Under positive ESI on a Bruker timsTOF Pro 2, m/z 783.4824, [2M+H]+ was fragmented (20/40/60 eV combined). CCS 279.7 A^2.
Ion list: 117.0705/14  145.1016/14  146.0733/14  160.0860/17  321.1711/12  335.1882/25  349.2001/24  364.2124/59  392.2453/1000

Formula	C23H29N5O
Smiles	Cc1ccccc1C1(C(=O)N2CC3(CN(C)CC3c3ccnc(N)n3)C2)CCC1
